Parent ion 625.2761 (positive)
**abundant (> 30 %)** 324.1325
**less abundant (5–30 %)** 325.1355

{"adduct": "[2M+Na]+", "formula": "C16H19N3O3", "fragments": "324.1325 C16H19N3NaO3+", "instrument": "Bruker timsTOF Pro 2", "collision_energy": "stepped 20/40/60 eV", "ccs": "249.6"}
